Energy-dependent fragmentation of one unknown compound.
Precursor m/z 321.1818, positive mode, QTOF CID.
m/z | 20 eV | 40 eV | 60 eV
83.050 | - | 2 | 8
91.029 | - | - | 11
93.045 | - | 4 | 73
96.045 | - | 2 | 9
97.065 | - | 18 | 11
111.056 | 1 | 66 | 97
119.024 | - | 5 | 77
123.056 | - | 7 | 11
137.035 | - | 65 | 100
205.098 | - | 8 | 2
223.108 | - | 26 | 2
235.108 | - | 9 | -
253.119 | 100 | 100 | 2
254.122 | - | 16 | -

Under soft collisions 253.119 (C12H17N2O4+) leads; under hard collisions 137.035 (C6H5N2O2+) leads.
State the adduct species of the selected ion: [M+H]+. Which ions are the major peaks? 253.119 C12H17N2O4+; 223.108 C11H15N2O3+; 137.035 C6H5N2O2+; 123.056 C6H7N2O+; 119.024 C6H3N2O+; 111.056 C5H7N2O+; 97.065 C6H9O+; 93.045 C5H5N2+. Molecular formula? C17H24N2O4. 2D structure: O=C(Nc1ccc(OC2CCCC2)nc1)C1(CO)CCOCC1.
